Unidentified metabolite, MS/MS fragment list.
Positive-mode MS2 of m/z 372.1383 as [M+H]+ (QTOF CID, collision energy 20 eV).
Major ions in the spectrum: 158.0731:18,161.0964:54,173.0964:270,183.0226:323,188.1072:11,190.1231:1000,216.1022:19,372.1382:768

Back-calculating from [M+H]+, 372.1383 - 1.0073 yields a neutral mass of 371.1310 Da.
Even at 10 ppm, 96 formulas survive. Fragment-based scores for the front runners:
C12H21N9OS2 -0.1 ppm, 100%
C19H18F5NO +0.5 ppm, 100%
C19H21N3O3S +1.8 ppm, 100%
C11H17N9O6 +2.3 ppm, 100%
Candidates C19H21N3O3S and C11H17N9O6 explain the spectrum equally; C19H21N3O3S is correct (+1.8 ppm, RDBE 11).
Fragment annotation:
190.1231 C12H16NO+, loss of C7H6N2O2S
183.0226 C7H7N2O2S+, loss of C12H15NO
173.0964 C12H13O+, loss of C7H9N3O2S
161.0964 C11H13O+, loss of C8H9N3O2S
Assigned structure COc1ccc2c(c1)C1(CC1)CN(C(=O)Nc1nc3c(s1)COCC3)C2; molecular formula C19H21N3O3S.
